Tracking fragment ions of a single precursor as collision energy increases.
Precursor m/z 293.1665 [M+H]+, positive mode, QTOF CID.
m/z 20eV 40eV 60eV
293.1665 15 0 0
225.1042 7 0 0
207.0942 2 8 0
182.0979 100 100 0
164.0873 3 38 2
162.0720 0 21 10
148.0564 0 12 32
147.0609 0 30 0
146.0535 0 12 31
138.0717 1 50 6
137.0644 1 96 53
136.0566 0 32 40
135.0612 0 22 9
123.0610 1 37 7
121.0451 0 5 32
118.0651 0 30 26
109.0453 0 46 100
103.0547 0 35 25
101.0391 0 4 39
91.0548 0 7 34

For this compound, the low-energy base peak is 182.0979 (C10H13FNO+) and the high-energy base peak is 109.0453 (C7H6F+).
Note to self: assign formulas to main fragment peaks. 182.0979 C10H13FNO+; 164.0873 C10H11FN+; 162.0720 C10H9FN+; 148.0564 C9H7FN+; 147.0609 C10H8F+; 146.0535 C10H7F+; 138.0717 C8H9FN+; 137.0644 C8H8FN+. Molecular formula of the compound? C16H21FN2O2. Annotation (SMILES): O=C(NC1CCCC1)N1CCOC(c2ccc(F)cc2)C1.
